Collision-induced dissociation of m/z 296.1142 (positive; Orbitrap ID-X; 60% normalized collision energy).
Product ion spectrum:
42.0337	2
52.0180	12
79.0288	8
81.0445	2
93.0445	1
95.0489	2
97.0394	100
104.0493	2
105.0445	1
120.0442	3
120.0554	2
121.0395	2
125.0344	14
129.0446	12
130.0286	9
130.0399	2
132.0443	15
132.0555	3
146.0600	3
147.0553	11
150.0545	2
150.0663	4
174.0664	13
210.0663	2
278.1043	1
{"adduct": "[M+H]+", "neutral_mass": "295.1069", "precursor_ion": "C15H14N5O2+", "fragments": "174.0664 C9H8N3O+; 147.0553 C8H7N2O+; 130.0286 C8H4NO+; 129.0446 C8H5N2+; 52.0180 C3H2N+", "formula": "C15H13N5O2", "rdbe": "12", "groups": "amide; benzene ring; pyrimidine", "smiles": "CN(Cc1nc(=O)c2ccccc2[nH]1)C(=O)c1cnccn1", "name": "N-methyl-N-[(4-oxo-3,4-dihydroquinazolin-2-yl)methyl]pyrazine-2-carboxamide"}
